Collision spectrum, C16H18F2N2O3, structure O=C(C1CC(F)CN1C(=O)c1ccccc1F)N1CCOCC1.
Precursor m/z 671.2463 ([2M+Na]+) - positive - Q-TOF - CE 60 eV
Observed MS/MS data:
# intense, > 30 %
347.118
# moderate, 5–30 %
305.129
# faint, ≤ 5 %
73.047 123.024 190.064
Collision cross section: 242.4
